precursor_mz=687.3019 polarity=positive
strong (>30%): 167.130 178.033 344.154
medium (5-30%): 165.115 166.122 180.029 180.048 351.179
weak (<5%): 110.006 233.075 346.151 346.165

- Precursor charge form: [2M+H]+
- Molecular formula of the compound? C17H21N5OS
- What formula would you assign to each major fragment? 344.154 C17H22N5OS+, 178.033 C9H8NOS+, 167.130 C8H15N4+
- SMILES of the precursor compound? Cc1oc(-c2ccsc2)nc1CN1CCn2c(nnc2C(C)C)C1
- Instrument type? Bruker timsTOF Pro 2
- Energy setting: 60 eV
- CCS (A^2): 255.3
